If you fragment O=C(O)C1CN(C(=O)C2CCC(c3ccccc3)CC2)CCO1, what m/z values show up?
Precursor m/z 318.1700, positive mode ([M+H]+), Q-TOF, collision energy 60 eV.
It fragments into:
#Product m/z	intensity	annotation
91.055	100	C7H7+
117.070	9	C9H9+
115.055	6	C9H7+
86.060	4	C4H8NO+
81.070	4	C6H9+
79.054	3	C6H7+
